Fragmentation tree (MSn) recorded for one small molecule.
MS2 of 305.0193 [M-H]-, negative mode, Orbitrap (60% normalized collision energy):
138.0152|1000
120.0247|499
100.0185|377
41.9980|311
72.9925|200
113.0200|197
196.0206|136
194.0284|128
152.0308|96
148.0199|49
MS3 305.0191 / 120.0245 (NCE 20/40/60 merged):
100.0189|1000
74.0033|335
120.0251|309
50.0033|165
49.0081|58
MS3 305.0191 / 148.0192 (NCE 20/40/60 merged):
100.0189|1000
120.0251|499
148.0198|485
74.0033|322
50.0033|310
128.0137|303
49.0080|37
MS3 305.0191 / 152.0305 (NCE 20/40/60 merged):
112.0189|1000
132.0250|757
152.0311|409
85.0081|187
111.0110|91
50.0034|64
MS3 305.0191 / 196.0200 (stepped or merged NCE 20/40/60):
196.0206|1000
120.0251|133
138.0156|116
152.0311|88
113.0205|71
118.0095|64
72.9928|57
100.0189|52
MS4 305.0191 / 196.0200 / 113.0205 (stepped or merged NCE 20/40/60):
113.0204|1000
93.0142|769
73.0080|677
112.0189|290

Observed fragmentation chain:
C14H7F2N2O2S-, minus C7H4FNO2S gives C7H3FN-
Predicted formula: C14H8F2N2O2S
Structure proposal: O=C(Nc1cc(-c2ccsc2)no1)c1ccc(F)c(F)c1
